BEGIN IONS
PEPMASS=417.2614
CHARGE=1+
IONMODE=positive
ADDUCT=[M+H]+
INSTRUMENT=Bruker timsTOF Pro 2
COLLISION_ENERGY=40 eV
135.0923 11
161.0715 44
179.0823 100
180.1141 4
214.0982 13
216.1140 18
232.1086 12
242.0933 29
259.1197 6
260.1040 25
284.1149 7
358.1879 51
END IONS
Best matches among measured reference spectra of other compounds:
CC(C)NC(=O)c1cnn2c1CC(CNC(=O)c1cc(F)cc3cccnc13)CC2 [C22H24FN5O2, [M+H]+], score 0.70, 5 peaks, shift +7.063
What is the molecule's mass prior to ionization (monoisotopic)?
416.2536
What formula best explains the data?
C21H32N6O3
Give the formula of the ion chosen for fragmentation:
C21H33N6O3+
Canonical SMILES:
c1(C(C)(C)C)noc(CCC(=O)NCC2CCn3ncc(C(=O)NC(C)C)c3C2)n1
